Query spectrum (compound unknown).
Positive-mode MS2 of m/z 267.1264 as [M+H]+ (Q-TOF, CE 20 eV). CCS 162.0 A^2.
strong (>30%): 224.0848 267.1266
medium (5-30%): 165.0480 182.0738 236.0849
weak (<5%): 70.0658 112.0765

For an [M+H]+ ion, the uncharged species has mass 267.1264 - 1.0073 = 266.1191 Da.
At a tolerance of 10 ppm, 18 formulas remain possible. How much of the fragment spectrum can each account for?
C14H19ClN2O +2.0 ppm, 100%
C13H19N2O2P +2.7 ppm, 100%
C12H15FN4O2 +4.6 ppm, 100%
While C14H19ClN2O and C13H19N2O2P explain an equal share of the peaks, the assignment goes to C14H19ClN2O (+2.0 ppm, RDBE 6).
Observed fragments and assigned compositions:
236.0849 C13H15ClNO+, loss of methylamine (CH5N)
224.0848 C12H15ClNO+, loss of C2H5N
182.0738 C10H13ClN+, loss of C4H7NO
165.0480 C10H10Cl+, loss of C4H10N2O
112.0765 C6H10NO+, loss of C8H10ClN
Fragment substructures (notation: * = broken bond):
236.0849 *CCC(=O)N1CCCC1c1ccccc1Cl
224.0848 *CC(=O)N1CCCC1c1ccccc1Cl
182.0738 *N1CCCC1c1ccccc1Cl
165.0480 *CCCC(*)c1ccccc1Cl
Structure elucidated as CNCCC(=O)N1CCCC1c1ccccc1Cl; its formula is C14H19ClN2O.
